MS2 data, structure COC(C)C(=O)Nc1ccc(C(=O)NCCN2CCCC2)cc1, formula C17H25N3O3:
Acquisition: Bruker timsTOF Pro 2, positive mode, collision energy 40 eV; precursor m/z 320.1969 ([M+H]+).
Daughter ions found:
strong (>30%): 120.045 189.103 249.124
medium (5-30%): 146.060 163.087 206.082
Collision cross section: 188.4
